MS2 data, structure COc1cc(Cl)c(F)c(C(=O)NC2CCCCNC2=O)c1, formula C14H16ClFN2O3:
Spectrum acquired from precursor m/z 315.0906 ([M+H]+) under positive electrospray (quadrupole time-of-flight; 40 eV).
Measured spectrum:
84.082 (42), 95.030 (11), 96.037 (6), 131.007 (6), 143.978 (5)
159.002 (29), 186.012 (8), 186.997 (100)
Collision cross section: 169.9
